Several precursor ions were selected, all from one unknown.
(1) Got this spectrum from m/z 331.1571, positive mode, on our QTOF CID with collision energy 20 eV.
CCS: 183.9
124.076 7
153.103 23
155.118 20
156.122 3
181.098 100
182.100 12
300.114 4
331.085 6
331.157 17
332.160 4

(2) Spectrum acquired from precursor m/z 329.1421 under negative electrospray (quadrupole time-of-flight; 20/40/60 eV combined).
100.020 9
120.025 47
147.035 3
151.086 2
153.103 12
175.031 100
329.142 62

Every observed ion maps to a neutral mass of 330.1498 from 331.1571 as [M+H]+; 330.1494 from 329.1421 as [M-H]-.
Which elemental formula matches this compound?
C17H19FN4O2
Write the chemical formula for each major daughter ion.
from the [M-H]- precursor, 175.031 C9H4FN2O-; 153.103 C8H13N2O-; 147.035 C8H4FN2-; 120.025 C7H3FN-; 100.020 C7H2N-
Write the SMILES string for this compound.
Fc1cc(CNC(=O)N2CCCC3C(=O)N(C)CC32)ccc1C#N
